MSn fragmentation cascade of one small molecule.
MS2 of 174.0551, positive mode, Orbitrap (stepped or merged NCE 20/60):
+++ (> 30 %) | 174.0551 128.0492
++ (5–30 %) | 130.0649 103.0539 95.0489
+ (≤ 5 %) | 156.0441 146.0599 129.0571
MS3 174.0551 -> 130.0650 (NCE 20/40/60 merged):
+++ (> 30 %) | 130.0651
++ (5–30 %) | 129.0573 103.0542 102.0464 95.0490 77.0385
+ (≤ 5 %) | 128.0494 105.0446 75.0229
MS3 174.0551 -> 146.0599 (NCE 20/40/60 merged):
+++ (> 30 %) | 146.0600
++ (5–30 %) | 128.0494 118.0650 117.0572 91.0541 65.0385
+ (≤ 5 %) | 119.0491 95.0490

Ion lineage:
C10H8NO2+ -(CO2)-> C9H8N+
C10H8NO2+ -(CO)-> C9H8NO+
1. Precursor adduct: [M+H]+
2. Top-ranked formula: C10H7NO2
3. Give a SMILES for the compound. O=C(O)c1cccc2ccncc12
4. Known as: Isoquinoline-8-carboxylic acid
